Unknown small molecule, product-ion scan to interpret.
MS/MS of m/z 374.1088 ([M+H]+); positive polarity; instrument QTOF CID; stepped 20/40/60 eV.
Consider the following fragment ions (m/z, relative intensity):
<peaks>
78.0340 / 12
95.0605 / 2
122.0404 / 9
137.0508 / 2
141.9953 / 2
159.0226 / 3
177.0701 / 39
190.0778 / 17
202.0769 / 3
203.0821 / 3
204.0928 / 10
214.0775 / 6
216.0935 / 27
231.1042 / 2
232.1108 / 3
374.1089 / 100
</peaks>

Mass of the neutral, [M+H]+ basis: 374.1088 - 1.0073 = 373.1015 Da
Elemental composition C17H16FN5O2S (+1.7 ppm, RDBE 12), picked from 116 formulas within 10 ppm.
Given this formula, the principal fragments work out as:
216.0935 C12H11FN3+, loss of C5H6N2O2S
214.0775 C12H9FN3+, loss of C5H8N2O2S
190.0778 C10H9FN3+, loss of C7H8N2O2S
78.0340 C5H4N+, loss of C12H13FN4O2S
Assign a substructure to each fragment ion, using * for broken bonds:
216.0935 *C1CCc2nnc(-c3ccc(F)cc3)n2C1
214.0775 *C1CCc2nnc(-c3ccc(F)cc3)n2C1
78.0340 *c1cccnc1
Formula C17H16FN5O2S - structure N(C1CCc2nnc(-c3ccc(F)cc3)n2C1)S(=O)(=O)c1cccnc1.
